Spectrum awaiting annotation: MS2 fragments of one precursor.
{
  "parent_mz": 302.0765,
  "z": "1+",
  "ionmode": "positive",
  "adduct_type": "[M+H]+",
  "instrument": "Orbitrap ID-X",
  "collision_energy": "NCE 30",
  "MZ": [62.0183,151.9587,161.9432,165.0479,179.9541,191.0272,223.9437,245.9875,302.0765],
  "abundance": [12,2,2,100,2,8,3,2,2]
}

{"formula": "C15H12FN3OS", "smiles": "Cc1ccc2nc(NC(=O)Nc3ccc(F)cc3)sc2c1"}
